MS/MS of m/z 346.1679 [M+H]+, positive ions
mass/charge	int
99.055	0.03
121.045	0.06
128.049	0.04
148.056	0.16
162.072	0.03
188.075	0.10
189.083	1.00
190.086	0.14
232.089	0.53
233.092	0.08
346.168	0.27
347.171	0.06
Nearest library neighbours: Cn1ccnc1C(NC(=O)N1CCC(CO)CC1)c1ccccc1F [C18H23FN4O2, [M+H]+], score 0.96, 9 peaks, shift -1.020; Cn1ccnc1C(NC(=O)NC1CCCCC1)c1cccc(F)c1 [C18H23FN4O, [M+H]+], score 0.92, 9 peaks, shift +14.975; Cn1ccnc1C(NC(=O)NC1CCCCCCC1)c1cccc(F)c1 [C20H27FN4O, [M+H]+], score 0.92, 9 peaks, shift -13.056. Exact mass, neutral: 345.1601. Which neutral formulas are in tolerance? C18H24N3O2P (0.0 ppm), C17H20FN5O2 (+1.5 ppm), C15H25FN3O3P (-3.3 ppm), C15H19F4N5 (+8.6 ppm), C17H25F2NO2S (+9.3 ppm); 49 CHNOPSFCl formulas within 10 ppm. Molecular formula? C17H20FN5O2. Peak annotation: 232.089 C12H11FN3O+; 189.083 C11H10FN2+; 188.075 C11H9FN2+. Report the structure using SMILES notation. Cn1ccnc1C(NC(=O)N1CCNC(=O)CC1)c1cccc(F)c1. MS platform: Bruker timsTOF Pro 2. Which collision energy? stepped 20/40/60 eV. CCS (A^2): 177.9.
